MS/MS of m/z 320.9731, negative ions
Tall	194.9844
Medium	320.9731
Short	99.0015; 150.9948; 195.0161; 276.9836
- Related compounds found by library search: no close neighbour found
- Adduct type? [M-H]-
- Based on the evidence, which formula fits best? C13H7ClN2O4S
- Structure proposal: O=C(Nc1nccs1)c1c(O)c2cc(Cl)ccc2oc1=O
- MS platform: Orbitrap ID-X
- Energy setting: 30% (normalized)
